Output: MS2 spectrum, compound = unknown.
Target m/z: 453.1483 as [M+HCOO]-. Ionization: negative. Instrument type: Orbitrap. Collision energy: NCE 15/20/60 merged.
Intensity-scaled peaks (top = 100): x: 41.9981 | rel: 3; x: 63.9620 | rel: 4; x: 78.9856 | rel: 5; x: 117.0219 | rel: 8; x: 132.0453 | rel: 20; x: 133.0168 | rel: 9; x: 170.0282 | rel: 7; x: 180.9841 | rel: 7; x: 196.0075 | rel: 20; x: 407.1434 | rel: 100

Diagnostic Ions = 41.9981 = cyanate
Formula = C23H24N2O3S
Smiles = CS(=O)(=O)c1cccc(NC(=O)N2CCC(c3cccc4ccccc34)CC2)c1
